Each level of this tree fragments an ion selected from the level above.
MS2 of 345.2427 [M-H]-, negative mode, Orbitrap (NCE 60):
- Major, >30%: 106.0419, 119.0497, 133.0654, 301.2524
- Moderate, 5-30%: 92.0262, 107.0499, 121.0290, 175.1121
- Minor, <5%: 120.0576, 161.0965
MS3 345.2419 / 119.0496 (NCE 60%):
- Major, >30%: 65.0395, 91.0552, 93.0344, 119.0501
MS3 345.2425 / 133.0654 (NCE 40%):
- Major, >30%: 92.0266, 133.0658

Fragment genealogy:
C22H33O3-, minus C14H26O2 gives C8H7O-
C22H33O3-, minus C13H24O2 gives C9H9O-
Determine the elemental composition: C22H34O3. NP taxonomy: Polyketides > Aromatic polyketides. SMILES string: CCCCCCC=CCCCCCCCc1cccc(O)c1C(=O)O. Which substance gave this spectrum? Ginkgolic acid. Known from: Ginkgo biloba, Anacardium occidentale.
